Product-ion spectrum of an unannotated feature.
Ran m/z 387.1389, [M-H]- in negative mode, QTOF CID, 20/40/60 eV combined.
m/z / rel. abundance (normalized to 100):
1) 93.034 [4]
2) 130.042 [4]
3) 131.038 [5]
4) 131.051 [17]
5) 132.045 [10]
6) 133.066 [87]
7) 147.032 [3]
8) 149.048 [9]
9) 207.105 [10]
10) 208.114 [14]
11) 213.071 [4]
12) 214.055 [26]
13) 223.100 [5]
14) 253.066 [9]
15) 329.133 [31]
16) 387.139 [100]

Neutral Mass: 388.1457
Precursor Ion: C20H23N2O4S-
Fragments: 329.133 C18H21N2O2S-, 208.114 C15H14N-, 149.048 C8H7NO2-, 133.066 C9H9O-, 132.045 C8H6NO-, 131.051 C9H7O-, 131.038 C8H5NO-, 93.034 C6H5O-
Formula: C20H24N2O4S
Rdbe: 10
Smiles: CC(C)NS(=O)(=O)c1ccc(NC(=O)COc2ccc3c(c2)CCC3)cc1
